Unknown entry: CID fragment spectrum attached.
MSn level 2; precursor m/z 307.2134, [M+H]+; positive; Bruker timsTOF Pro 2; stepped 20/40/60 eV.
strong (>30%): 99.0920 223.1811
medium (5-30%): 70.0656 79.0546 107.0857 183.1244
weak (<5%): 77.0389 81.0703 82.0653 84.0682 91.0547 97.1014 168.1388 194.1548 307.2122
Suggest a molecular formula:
C16H26N4O2
Groups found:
amide, tertiary amine, piperazine
Propose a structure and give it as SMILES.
Cc1nnc(CN2CCN(C(=O)CCC3CCCC3)CC2)o1
